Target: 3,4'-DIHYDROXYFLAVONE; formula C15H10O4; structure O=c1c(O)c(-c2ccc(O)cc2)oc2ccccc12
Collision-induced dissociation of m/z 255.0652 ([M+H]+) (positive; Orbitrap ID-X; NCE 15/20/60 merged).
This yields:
65.0385 4
95.0491 8
105.0334 13
111.0440 3
121.0284 32
133.0284 6
152.0621 5
153.0699 6
165.0699 2
181.0650 15
255.0653 100
